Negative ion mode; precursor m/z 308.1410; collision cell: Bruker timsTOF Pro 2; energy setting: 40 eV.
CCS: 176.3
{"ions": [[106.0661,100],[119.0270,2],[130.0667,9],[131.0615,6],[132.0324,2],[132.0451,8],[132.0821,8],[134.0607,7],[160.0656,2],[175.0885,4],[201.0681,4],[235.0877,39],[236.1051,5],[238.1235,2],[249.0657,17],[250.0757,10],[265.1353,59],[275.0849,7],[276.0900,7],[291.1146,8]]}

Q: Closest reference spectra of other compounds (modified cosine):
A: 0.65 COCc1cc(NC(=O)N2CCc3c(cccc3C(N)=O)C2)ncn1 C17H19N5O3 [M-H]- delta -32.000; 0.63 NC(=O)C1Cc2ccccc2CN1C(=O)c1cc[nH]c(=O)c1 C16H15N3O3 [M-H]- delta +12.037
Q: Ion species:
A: [M-H]-
Q: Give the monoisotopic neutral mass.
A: 309.1477
Q: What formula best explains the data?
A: C18H19N3O2
Q: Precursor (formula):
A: C18H18N3O2-
Q: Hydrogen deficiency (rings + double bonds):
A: 11
Q: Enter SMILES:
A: NC(=O)C1c2ccccc2CCN1C(=O)c1cc[nH]c1C1CC1
